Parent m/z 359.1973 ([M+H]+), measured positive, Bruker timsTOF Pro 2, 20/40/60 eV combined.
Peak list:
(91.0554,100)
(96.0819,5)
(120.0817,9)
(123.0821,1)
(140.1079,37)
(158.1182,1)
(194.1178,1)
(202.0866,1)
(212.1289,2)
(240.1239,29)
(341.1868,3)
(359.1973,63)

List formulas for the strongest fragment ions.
341.1868 C20H25N2O3+, 240.1239 C12H18NO4+, 140.1079 C8H14NO+, 120.0817 C8H10N+, 96.0819 C6H10N+, 91.0554 C7H7+
m/z 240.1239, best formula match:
C12H18NO4+
Neutral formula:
C20H26N2O4
Does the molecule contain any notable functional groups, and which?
carboxylic acid; amide; lactam; benzene ring; piperidine
Structure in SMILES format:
OC(=O)CCC1CCCN(C(=O)C2CC(=O)N(Cc3ccccc3)C2)C1
